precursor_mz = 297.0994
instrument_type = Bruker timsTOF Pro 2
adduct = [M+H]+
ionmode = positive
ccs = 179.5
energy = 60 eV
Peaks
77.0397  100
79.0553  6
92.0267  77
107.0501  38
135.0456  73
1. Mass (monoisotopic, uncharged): 296.0909
2. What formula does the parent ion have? C15H13N4O3+
3. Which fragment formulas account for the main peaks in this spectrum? 135.0456 C8H7O2+; 107.0501 C7H7O+; 79.0553 C6H7+; 77.0397 C6H5+
4. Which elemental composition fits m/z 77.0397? C6H5+
5. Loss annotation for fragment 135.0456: C7H6N4O
6. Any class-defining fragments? 135.0456 = methylenedioxybenzyl or methoxybenzoyl, 77.0397 = phenyl
7. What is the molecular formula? C15H12N4O3
8. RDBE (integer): 12
9. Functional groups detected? ester; methoxy; benzene ring
10. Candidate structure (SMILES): COc1ccc(C(=O)Oc2ccc(-n3cnnn3)cc2)cc1
